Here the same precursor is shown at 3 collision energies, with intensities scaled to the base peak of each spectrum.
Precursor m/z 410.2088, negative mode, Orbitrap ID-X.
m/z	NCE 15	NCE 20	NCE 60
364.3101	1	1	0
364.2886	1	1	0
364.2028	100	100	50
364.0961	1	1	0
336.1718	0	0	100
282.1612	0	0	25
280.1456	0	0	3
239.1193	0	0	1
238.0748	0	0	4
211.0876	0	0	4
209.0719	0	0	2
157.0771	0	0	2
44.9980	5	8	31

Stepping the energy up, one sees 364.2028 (C22H26N3O2-) lose its lead to 336.1718 (C20H22N3O2-).
{"adduct": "[M+HCOO]-", "fragments": "364.2028 C22H26N3O2-; 336.1718 C20H22N3O2-; 282.1612 C17H20N3O-", "formula": "C22H27N3O2", "smiles": "c1cc(C)nc2cc(NC(=O)C3CCC3)cc(C(=O)N3CCCCCC3)c12", "name": "N-[5-(AZEPANE-1-CARBONYL)-2-METHYLQUINOLIN-7-YL]CYCLOBUTANECARBOXAMIDE"}
